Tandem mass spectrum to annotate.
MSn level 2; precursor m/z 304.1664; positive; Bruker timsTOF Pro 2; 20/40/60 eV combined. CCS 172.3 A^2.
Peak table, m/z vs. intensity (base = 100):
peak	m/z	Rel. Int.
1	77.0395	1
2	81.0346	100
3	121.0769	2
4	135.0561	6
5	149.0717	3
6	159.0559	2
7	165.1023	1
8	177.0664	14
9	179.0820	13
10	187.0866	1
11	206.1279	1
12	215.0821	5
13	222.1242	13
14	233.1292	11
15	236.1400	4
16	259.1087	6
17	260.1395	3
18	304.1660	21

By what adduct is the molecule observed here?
[M+H]+
Based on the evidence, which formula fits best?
C16H21N3O3
Write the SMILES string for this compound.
CCN(Cc1ccoc1)C(=O)c1n[nH]c2c1CC(C)OC2C
